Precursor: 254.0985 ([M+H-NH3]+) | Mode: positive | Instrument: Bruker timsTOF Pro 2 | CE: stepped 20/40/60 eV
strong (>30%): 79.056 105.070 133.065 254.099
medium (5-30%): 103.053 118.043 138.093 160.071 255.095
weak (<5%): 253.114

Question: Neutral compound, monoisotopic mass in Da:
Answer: 270.1180
Question: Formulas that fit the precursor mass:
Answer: C13H16F2N2O2 (-0.8 ppm), C19H14N2 (+7.7 ppm), C13H19FN2OS (-9.0 ppm); 23 CHNOPSFCl formulas within 10 ppm
Question: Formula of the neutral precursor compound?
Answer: C13H16F2N2O2
Question: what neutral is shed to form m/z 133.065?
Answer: C4H5F2NO
Question: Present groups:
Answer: amide, primary amine, benzene ring
Question: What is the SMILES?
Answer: NCC(F)(F)CNC(=O)C1CCOc2ccccc21
